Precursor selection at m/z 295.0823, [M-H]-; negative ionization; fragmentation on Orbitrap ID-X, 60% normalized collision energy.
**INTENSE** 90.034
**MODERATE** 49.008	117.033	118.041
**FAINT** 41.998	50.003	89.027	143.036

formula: C15H12N4O3
smiles: c12cc(C(=O)NCc3cccc(C(=O)O)c3)ccc1n[nH]n2
